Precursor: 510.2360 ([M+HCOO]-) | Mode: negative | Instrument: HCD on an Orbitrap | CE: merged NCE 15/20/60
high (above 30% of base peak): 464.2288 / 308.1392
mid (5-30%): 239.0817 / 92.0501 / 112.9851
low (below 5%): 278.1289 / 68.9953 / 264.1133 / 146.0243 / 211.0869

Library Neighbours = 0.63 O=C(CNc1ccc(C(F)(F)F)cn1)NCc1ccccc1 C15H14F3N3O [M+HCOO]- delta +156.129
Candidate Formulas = C24H39Cl2F2NO (+0.3 ppm), C15H35ClF3N9S (+0.3 ppm), C25H31N5O4 (+0.4 ppm); 65 CHNOPSFCl formulas within 5 ppm
Formula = C25H31N5O4
Fragments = 464.2288 C25H30N5O4-, 308.1392 C18H18N3O2-, 239.0817 C14H11N2O2-
Smiles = O=C(NCCN1CCOCC1)Nc1ccc(C(=O)C=Cc2cccc(N3CCOCC3)n2)cc1
